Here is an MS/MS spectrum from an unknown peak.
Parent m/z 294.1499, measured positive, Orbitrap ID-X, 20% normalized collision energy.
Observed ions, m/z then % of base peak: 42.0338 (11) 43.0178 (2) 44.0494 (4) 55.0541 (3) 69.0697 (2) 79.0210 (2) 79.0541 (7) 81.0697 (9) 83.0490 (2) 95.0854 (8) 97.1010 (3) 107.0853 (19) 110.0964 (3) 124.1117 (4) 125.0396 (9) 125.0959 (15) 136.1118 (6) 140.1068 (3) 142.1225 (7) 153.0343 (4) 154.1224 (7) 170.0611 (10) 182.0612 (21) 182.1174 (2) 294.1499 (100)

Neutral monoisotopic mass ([M+H]+): 294.1499 - 1.0073 = 293.1426 Da
5 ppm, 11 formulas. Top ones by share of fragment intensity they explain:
C16H20FNO3 -0.3 ppm, 99%
C11H21ClFN5O +2.6 ppm, 90%
C9H20FN7OS -2.7 ppm, 90%
C9H17F2N7O2 +4.9 ppm, 83%
Chosen: C16H20FNO3. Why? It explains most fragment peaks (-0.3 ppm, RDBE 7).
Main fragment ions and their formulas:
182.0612 C9H9FNO2+, loss of C7H12O
170.0611 C8H9FNO2+, loss of C8H12O
125.0959 C8H13O+, loss of C8H8FNO2
107.0853 C8H11+, loss of C8H10FNO3
42.0338 C2H4N+, loss of C14H17FO3
Formula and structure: C16H20FNO3; O=C(COc1cccc(F)c1)N1CC(C2CCOCC2)C1
Similar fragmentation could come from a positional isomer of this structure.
